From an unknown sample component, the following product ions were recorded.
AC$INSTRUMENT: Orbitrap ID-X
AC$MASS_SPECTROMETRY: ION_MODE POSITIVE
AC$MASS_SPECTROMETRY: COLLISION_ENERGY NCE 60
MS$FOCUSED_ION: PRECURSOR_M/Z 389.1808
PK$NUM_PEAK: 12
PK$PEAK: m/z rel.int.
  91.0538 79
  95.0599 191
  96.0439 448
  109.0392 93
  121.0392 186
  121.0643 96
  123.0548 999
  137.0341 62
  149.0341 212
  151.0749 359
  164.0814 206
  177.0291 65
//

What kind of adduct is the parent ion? [M+H]+
MONOISOTOPIC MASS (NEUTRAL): 388.1747
Report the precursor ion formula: C19H25N4O5+
Formula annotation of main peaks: 164.0814 C8H10N3O+, 151.0749 C9H11O2+, 149.0341 C7H5N2O2+, 123.0548 C6H7N2O+, 96.0439 C5H6NO+
Candidate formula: C19H24N4O5
RDBE: 10
Can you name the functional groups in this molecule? amide; methoxy; urea; benzene ring; pyridine
Annotated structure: CCNC(=O)Nc1ccc(OCC(=O)NCc2cc(OC)cc(OC)c2)nc1
Compound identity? N-[(3,5-DIMETHOXYPHENYL)METHYL]-2-({5-[(ETHYLCARBAMOYL)AMINO]PYRIDIN-2-YL}OXY)ACETAMIDE
